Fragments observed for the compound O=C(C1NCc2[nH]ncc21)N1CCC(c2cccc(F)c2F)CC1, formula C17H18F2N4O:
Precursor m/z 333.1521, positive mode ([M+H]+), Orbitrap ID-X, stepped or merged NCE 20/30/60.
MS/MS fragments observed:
54.0336 8 C3H4N+
81.0443 7 C4H5N2+
108.0554 100 C5H6N3+
198.1087 12 C11H14F2N+
226.1039 2 C12H14F2NO+
333.1519 17 C17H19F2N4O+
